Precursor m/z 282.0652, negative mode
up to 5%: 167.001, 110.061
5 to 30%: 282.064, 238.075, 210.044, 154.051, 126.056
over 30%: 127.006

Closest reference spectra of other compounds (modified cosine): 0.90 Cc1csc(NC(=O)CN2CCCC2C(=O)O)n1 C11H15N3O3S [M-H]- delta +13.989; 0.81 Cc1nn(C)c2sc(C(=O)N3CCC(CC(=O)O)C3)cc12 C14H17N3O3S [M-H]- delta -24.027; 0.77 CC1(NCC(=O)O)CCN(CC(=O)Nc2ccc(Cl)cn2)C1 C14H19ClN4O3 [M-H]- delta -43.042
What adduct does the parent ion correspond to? [M-H]-
Which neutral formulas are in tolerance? C12H14ClN3O3 (+0.4 ppm), C5H13F4N5O2S (-0.5 ppm), C11H14N3O4P (+1.0 ppm), C12H17Cl2F2N (+6.6 ppm), C9H13F3N3O2P (+9.6 ppm); 34 CHNOPSFCl formulas within 10 ppm
So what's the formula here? C12H14ClN3O3
Q: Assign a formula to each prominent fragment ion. 238.075 C11H13ClN3O-; 210.044 C9H9ClN3O-; 154.051 C7H8NO3-; 127.006 C5H4ClN2-; 126.056 C6H8NO2-
Neutral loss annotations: CO2 (carbon dioxide) to 238.075
Compound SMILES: O=C(CN1CCCC1C(=O)O)Nc1ccc(Cl)cn1
Instrument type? Bruker timsTOF Pro 2
Energy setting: stepped 20/40/60 eV
Collision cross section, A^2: 177.2
